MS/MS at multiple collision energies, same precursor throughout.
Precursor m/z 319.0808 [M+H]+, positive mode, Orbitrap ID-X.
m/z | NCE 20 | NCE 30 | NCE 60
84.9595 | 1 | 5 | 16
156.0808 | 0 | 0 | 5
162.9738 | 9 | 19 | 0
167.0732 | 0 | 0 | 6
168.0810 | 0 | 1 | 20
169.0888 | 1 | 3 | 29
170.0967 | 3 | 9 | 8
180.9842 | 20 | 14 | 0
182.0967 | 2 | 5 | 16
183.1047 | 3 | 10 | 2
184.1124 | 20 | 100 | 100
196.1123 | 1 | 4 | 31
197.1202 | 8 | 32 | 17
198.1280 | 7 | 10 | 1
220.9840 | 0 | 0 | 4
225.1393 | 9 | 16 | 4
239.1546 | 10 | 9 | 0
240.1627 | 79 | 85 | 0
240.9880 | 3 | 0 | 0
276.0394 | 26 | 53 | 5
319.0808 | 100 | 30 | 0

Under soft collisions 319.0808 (C16H20BrN2+) leads; under hard collisions 184.1124 (C13H14N+) leads.
{"fragments": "276.0394 C14H15BrN+, 240.1627 C16H20N2+, 225.1393 C15H17N2+, 197.1202 C14H15N+, 196.1123 C14H14N+, 184.1124 C13H14N+, 183.1047 C13H13N+, 182.0967 C13H12N+", "formula": "C16H19BrN2", "name": "Antidepressant agent 1", "smiles": "c12c3n(c4ccc(Br)cc14)CCN(CC)C3CCC2"}
